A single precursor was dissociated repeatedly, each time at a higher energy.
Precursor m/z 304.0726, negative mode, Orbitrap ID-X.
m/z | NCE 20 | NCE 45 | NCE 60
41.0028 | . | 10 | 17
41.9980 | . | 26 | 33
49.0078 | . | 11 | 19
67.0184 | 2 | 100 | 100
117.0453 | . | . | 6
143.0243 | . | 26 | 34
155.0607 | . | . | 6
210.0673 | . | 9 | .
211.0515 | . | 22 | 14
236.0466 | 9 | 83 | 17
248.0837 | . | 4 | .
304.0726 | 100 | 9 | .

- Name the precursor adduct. [M-H]-
- Which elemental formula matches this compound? C17H11N3O3
- SMILES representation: O=C(Nc1cccc(-c2nc3ncccc3o2)c1)c1ccco1
